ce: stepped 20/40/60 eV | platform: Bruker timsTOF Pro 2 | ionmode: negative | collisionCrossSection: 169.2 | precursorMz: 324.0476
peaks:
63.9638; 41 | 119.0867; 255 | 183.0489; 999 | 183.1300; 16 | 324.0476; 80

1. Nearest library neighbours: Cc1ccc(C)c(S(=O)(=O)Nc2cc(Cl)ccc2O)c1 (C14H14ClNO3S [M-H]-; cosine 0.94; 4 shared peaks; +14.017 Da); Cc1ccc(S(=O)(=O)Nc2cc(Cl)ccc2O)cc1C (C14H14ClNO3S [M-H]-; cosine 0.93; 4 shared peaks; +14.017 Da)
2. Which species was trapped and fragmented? [M-H]-
3. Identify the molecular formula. C15H16ClNO3S
4. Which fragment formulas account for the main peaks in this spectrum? 183.0489 C9H11O2S-, 119.0867 C9H11-, 63.9638 O2S-
5. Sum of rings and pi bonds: 8
6. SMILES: Cc1cc(C)c(S(=O)(=O)Nc2cc(Cl)ccc2O)c(C)c1
